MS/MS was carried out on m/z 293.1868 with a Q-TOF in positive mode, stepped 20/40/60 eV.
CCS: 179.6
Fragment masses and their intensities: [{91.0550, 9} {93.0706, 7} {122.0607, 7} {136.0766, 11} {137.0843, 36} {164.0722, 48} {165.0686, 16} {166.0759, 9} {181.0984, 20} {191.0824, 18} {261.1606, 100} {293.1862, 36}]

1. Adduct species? [M+H]+
2. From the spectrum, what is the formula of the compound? C16H24N2O3
3. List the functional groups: amide; methoxy; pyridine
4. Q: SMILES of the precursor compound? COC(C)(CNC(=O)c1cc(O)nc(C(C)C)c1)C1CC1
5. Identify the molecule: N-(2-cyclopropyl-2-methoxypropyl)-2-hydroxy-6-(propan-2-yl)pyridine-4-carboxamide
